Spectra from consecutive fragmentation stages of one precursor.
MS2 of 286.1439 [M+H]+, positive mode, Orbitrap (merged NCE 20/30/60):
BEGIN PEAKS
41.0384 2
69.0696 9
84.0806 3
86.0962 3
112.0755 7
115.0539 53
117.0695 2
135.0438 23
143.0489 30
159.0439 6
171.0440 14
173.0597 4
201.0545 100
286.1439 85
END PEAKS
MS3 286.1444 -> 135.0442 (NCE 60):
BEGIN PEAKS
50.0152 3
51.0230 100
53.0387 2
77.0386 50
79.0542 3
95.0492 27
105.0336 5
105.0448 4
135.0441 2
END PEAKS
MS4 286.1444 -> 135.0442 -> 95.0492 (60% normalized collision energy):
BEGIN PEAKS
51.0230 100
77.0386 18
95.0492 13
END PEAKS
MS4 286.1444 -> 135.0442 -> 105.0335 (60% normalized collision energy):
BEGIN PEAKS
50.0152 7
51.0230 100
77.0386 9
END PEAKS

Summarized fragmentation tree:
C17H20NO3+ -(C9H13NO)-> C8H7O2+ -(C2O)-> C6H7O+
C17H20NO3+ -(C9H13NO)-> C8H7O2+ -(CH2O)-> C7H5O+
Which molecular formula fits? C17H19NO3. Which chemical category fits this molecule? Alkaloids and derivatives. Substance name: piperine. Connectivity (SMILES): O=C(C=CC=Cc1ccc2c(c1)OCO2)N1CCCCC1. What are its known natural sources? Piper nigrum, Piper longum and 15 more.
